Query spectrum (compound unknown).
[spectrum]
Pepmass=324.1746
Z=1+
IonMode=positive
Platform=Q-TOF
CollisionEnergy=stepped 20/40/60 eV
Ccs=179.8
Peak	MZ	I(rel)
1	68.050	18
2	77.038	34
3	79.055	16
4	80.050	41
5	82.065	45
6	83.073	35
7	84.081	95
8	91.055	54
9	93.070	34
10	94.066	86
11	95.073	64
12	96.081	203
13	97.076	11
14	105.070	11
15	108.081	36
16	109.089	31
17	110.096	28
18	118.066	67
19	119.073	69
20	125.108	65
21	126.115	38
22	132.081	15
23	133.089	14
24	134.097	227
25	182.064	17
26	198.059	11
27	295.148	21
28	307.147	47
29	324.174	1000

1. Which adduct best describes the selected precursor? [M+H]+
2. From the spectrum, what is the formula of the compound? C16H25N3O2S
3. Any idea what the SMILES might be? Cc1ccc(S(=O)(=O)N2CCCC3CNCC32)cc1N(C)C
